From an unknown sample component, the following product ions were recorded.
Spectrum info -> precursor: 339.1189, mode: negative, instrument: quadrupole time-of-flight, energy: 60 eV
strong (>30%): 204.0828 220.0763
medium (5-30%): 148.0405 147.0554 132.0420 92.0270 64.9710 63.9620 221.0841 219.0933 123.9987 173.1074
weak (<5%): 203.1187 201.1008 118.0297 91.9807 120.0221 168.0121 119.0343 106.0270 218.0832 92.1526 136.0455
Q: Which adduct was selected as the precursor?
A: [M-H]-
Q: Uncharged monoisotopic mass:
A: 340.1257
Q: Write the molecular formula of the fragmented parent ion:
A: C16H20FN2O3S-
Q: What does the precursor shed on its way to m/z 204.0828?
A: C4H9NO2S
Q: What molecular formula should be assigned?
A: C16H21FN2O3S
Q: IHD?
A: 7
Q: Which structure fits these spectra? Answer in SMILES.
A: CC(C)CNS(=O)(=O)c1ccc(C(=O)N2CCC=C(F)C2)cc1
Q: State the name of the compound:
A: 4-(5-fluoro-1,2,3,6-tetrahydropyridine-1-carbonyl)-N-(2-methylpropyl)benzene-1-sulfonamide
